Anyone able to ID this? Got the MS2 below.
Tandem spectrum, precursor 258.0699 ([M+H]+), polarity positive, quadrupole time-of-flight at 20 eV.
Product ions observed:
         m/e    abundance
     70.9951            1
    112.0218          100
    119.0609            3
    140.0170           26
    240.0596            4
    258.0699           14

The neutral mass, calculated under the [M+H]+ assumption, is 258.0699 - 1.0073 = 257.0626 Da.
10 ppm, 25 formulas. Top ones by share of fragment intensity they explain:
C5H13ClFN7S +0.2 ppm, 97%
C13H11N3OS +1.3 ppm, 100%
C10H12FN3O2S -3.1 ppm, 97%
With C13H11N3OS, the peak at m/z 240.0596 becomes C13H10N3S+; with C5H13ClFN7S it stays unassigned.
Note: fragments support C13H11N3OS best. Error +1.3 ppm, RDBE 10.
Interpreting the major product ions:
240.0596 C13H10N3S+, loss of water (H2O)
140.0170 C6H6NOS+, loss of C7H6N2
112.0218 C5H6NS+, loss of C8H6N2O
Observed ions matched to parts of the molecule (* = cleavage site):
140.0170 *C(=O)Cc1csc(C)n1
112.0218 *Cc1csc(C)n1
Best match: Cc1nc(CC(=O)Nc2ccc(C#N)cc2)cs1 [C13H11N3OS]
